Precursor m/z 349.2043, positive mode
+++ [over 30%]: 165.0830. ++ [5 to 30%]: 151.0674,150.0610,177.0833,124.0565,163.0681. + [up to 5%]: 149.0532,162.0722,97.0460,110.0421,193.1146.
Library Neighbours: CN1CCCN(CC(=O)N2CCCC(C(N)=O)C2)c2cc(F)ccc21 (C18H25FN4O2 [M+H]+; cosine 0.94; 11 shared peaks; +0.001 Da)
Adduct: [M+H]+
Neutral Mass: 348.1962
Candidate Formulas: C15H26F2N4O3 (-0.8 ppm), C18H25FN4O2 (+2.5 ppm), C19H34Cl2O (-4.7 ppm), C13H28N6O3S (+7.7 ppm); 33 CHNOPSFCl formulas within 10 ppm
Formula: C18H25FN4O2
Fragments: 177.0833 C10H10FN2+, 165.0830 C9H10FN2+, 151.0674 C8H8FN2+, 150.0610 C8H7FN2+, 124.0565 C7H7FN+
Smiles: CN1CCCN(CC(=O)NC2CCCCNC2=O)c2cc(F)ccc21
Instrument: Bruker timsTOF Pro 2
Collision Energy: 60 eV
Ccs: 185.3
